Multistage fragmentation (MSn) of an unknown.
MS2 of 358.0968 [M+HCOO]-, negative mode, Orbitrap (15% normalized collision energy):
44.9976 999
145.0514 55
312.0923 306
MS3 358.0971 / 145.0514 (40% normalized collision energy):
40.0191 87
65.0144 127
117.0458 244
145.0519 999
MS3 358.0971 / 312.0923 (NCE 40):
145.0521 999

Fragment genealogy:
C16H16N5O3S-, minus C9H11NO3S gives C7H5N4-
C16H16N5O3S-, minus CH2O2 gives C15H14N5OS-
Based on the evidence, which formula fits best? C15H15N5OS. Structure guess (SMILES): O=C(Cc1ccsc1)NCCn1ccc(-c2cnccn2)n1.
